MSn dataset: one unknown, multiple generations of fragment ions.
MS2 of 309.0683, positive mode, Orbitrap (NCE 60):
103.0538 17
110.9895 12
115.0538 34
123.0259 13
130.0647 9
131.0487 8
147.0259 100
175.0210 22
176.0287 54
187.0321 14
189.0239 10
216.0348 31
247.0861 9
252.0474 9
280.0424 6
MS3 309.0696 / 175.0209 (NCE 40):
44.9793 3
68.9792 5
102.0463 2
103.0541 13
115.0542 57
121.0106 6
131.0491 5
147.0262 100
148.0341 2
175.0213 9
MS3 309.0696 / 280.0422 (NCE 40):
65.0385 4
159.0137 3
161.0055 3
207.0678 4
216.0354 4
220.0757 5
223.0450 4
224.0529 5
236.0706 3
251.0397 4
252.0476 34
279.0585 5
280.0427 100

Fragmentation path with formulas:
C17H13N2O2S+, minus C7H6N2O gives C10H7OS+
C17H13N2O2S+, minus CH3N gives C16H10NO2S+
ADDUCT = [M+H-H2O]+
FORMULA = C17H14N2O3S
SMILES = OC(CNc1nc2ccccc2o1)c1ccc(-c2ccco2)s1
